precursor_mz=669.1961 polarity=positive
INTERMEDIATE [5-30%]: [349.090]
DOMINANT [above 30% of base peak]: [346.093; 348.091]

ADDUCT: [2M+Na]+
FORMULA: C15H18ClN3O3
RDBE: 8
INSTRUMENT: Bruker timsTOF Pro 2
COLLISION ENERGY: 20/40/60 eV combined
CCS: 238.4
